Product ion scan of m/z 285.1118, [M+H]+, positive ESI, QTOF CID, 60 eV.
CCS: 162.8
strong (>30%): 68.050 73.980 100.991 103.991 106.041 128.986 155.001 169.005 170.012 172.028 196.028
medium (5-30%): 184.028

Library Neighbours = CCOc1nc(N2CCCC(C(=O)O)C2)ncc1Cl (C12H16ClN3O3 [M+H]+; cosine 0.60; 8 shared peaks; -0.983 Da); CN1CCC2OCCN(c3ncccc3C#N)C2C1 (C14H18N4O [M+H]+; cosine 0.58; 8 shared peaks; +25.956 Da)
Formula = C12H17ClN4O2
Fragments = 196.028 C8H7ClN3O+, 170.012 C6H5ClN3O+, 155.001 C6H4ClN2O+, 128.986 C4H2ClN2O+, 100.991 C3H2ClN2+
Groups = secondary amine; morpholine; pyrrolidine; pyrimidine; aryl chloride
Name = rac-2-[(4aR,7aS)-octahydropyrrolo[3,4-b][1,4]oxazin-4-yl]-5-chloro-4-ethoxypyrimidine
Smiles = CCOc1nc(N2CCOC3CNCC32)ncc1Cl
